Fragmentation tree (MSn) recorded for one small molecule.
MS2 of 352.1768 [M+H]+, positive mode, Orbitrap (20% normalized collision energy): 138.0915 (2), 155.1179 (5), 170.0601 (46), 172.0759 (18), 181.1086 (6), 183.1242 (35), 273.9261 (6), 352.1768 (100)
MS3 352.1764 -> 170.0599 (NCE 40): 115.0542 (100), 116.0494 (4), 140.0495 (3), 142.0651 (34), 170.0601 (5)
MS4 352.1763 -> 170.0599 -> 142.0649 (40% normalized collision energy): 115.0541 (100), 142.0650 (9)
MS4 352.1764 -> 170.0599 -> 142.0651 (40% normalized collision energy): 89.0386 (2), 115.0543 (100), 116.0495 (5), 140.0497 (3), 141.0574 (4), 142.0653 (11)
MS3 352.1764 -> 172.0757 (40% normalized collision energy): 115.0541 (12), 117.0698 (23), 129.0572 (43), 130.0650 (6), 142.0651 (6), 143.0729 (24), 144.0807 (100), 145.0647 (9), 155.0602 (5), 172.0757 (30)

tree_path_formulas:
C19H22N5O2+ -(C8H14N4O)-> C11H8NO+ -(CO)-> C10H8N+
C19H22N5O2+ -(C8H14N4O)-> C11H8NO+ -(CO)-> C10H8N+
C19H22N5O2+ -(C8H12N4O)-> C11H10NO+
Formula: C19H21N5O2
Smiles: COCCn1nnc2c1CCN(C(=O)c1cnc3ccccc3c1C)C2
Name: 3-[1-(2-methoxyethyl)-1H,4H,5H,6H,7H-[1,2,3]triazolo[4,5-c]pyridine-5-carbonyl]-4-methylquinoline
